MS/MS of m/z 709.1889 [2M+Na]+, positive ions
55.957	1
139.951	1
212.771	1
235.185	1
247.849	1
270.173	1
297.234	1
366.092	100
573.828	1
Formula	C16H22ClNO3S
Precursor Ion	C32H44Cl2N2NaO6S2+
Smiles	O=C(NC1CC(OCC)C12CCOCC2)c1scc(C)c1Cl
Instrument	Bruker timsTOF Pro 2
Collision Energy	20 eV
Ccs	266.0
